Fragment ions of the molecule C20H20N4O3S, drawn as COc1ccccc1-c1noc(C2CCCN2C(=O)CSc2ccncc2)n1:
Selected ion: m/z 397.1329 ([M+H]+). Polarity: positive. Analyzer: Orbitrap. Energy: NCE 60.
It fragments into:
strong (>30%): 70.0649 124.0212
medium (5-30%): 152.0162 161.0708 164.0527 208.0249
weak (<5%): 80.0492 120.0440
